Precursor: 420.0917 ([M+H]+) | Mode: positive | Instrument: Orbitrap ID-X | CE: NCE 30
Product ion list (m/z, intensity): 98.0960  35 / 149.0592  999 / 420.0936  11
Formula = C19H22BrN3O3
Smiles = Brc1cnc(OCC2CCCN(Cc3ccc4c(c3)OCCO4)C2)nc1
